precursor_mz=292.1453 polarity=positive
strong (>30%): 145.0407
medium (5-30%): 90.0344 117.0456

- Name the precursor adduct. [M+H]+
- Monoisotopic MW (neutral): 291.1372
- Write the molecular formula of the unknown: C18H17N3O
- Functional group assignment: amide; benzene ring; pyrazole
- Connectivity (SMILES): O=C(c1cccc2cn[nH]c12)N1CC(Cc2ccccc2)C1
- Which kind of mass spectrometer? Bruker timsTOF Pro 2
- Energy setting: 40 eV
- CCS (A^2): 168.3
